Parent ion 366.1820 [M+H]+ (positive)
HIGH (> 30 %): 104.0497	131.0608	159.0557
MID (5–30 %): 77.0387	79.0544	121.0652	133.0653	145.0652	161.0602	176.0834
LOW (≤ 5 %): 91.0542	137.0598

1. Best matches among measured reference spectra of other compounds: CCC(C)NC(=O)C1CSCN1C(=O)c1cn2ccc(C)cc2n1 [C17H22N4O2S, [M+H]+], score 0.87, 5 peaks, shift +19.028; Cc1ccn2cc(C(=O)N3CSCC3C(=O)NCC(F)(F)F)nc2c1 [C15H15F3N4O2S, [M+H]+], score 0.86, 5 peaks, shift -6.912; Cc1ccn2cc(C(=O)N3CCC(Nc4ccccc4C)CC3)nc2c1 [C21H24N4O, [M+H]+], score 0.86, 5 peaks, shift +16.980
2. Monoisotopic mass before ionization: 365.1739
3. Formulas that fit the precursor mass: C21H23N3O3 (+2.1 ppm), C16H24ClN7O (+4.5 ppm), C11H27N9OS2 (-9.0 ppm); 55 CHNOPSFCl formulas within 10 ppm
4. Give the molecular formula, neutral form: C21H23N3O3
5. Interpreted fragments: 159.0557 C9H7N2O+, 131.0608 C8H7N2+, 77.0387 C6H5+
6. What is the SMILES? c1(OC)cc(OC)ccc1C1CCCN1C(=O)c1cn2ccc(C)cc2n1
7. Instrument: Bruker timsTOF Pro 2
8. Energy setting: 60 eV
9. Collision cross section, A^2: 189.5
